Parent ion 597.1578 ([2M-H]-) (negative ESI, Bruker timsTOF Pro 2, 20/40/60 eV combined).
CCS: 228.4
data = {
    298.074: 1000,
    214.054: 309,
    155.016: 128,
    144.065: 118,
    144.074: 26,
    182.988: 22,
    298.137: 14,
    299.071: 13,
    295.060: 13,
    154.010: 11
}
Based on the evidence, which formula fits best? C13H17NO5S. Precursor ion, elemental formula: C26H33N2O10S2-. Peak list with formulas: 298.074 C13H16NO5S-, 214.054 C9H12NO3S-, 155.016 C7H7O2S-, 144.065 C6H10NO3-. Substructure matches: carboxylic acid; sulfonamide; benzene ring; morpholine. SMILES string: OC(=O)CC1CN(S(=O)(=O)Cc2ccccc2)CCO1.
